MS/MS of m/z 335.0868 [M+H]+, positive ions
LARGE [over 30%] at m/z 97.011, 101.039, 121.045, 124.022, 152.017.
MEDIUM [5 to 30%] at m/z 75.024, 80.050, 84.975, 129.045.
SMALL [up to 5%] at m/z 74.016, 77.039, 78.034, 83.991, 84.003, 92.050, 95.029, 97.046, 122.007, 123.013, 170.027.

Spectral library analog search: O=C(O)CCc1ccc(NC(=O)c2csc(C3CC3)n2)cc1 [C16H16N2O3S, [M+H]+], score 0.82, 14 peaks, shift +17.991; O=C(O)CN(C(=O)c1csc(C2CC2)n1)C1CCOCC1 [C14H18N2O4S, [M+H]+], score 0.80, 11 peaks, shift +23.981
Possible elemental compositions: C11H10F4N6O2 (-1.8 ppm), C16H15FN2O3S (+2.3 ppm), C17H16FO4P (+7.5 ppm); 98 CHNOPSFCl formulas within 10 ppm
Elemental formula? C16H15FN2O3S
Which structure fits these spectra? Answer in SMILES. c1cc(F)ccc1C(CNC(=O)c1csc(C2CC2)n1)C(=O)O
MS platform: Bruker timsTOF Pro 2
Energy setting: 60 eV
Collision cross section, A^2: 176.1
